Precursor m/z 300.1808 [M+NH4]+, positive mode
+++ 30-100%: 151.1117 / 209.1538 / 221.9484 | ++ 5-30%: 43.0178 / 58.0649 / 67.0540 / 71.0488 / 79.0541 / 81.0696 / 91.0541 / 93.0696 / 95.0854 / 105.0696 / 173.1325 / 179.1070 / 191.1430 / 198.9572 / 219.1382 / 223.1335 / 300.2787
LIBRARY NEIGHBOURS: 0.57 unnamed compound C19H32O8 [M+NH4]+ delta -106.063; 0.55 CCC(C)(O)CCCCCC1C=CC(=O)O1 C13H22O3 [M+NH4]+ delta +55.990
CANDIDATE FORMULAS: C15H22O5 (+0.9 ppm), C9H15FN10 (+1.6 ppm), C16H26S2 (-2.2 ppm), C16H18N4O (-3.9 ppm), C10H23ClN4O3 (+3.9 ppm); 11 CHNOPSFCl formulas within 5 ppm
FORMULA: C15H22O5
FRAGMENTS: 209.1538 C13H21O2+; 151.1117 C10H15O+; 105.0696 C8H9+
CLASS: Prenol lipids / Terpene lactones
SMILES: CC1CCC2C(C)C(=O)OC3OC4(C)CCC1C32OO4
NAME: artemisinin
MAIN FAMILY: Asteraceae
INSTRUMENT: Orbitrap ID-X
COLLISION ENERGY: NCE 15/20/60 merged
